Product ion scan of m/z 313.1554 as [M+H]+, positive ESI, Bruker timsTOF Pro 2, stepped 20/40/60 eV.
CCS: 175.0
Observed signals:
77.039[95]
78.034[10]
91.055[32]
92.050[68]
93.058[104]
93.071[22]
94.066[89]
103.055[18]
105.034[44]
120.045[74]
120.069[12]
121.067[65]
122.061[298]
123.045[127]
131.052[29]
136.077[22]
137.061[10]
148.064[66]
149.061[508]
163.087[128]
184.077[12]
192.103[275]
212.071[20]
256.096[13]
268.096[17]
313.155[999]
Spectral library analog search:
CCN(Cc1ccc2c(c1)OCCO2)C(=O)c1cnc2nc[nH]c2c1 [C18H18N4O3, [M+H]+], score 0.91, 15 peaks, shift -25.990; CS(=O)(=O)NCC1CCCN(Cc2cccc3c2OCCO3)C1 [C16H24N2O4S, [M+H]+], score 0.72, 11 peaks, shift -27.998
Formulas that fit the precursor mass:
C9H22FN6O3P (+2.0 ppm), C18H20N2O3 (+2.3 ppm), C13H21ClN6O (+5.1 ppm), C10H25ClN6OS (-5.7 ppm), C11H17FN8O2 (+7.3 ppm); 36 CHNOPSFCl formulas within 10 ppm
Formula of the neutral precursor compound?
C18H20N2O3
What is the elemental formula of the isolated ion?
C18H21N2O3+
Annotate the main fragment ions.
192.103 C11H14NO2+; 163.087 C9H11N2O+; 149.061 C9H9O2+; 123.045 C7H7O2+; 122.061 C7H8NO+
What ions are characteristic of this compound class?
77.039 = phenyl
Structure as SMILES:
CCN(Cc1ccc2c(c1)OCCO2)C(=O)c1ccc(C)nc1
State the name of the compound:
N-[(2,3-dihydro-1,4-benzodioxin-6-yl)methyl]-N-ethyl-6-methylpyridine-3-carboxamide
